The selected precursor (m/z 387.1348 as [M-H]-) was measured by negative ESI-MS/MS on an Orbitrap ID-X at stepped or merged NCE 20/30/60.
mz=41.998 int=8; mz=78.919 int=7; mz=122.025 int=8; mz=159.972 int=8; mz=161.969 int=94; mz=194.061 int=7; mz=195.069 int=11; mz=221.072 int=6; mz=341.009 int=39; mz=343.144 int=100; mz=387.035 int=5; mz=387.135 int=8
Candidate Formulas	C23H20N2O4 (-0.6 ppm), C23H26ClFS (-1.8 ppm), C12H25FN4O7S (-1.9 ppm); 67 CHNOPSFCl formulas within 5 ppm
Formula	C23H20N2O4
Fragments	343.144 C22H19N2O2-; 195.069 C13H9NO-; 41.998 CNO-
Neutral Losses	CO2 (carbon dioxide) to 343.144
Name	2-({3-[(ETHYLANILINO)CARBONYL]ANILINO}CARBONYL)-BENZOIC ACID
Smiles	CCN(C(=O)c1cccc(NC(=O)c2ccccc2C(=O)O)c1)c1ccccc1
